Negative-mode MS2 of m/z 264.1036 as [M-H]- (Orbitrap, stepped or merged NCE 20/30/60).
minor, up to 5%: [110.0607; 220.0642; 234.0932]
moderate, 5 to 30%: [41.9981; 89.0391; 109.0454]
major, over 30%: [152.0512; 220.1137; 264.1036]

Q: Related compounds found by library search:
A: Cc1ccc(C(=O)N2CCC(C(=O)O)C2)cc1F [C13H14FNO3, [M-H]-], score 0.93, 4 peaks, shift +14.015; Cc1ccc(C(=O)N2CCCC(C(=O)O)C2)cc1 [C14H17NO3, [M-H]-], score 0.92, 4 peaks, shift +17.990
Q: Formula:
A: C14H16FNO3
Q: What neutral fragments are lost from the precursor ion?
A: CO2 (carbon dioxide) to 220.1137
Q: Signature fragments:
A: 41.9981 = cyanate
Q: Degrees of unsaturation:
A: 7
Q: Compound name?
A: 1-(3-fluoro-4-methylbenzoyl)-3-methylpyrrolidine-3-carboxylic acid
Q: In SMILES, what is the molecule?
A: Cc1ccc(C(=O)N2CCC(C)(C(=O)O)C2)cc1F
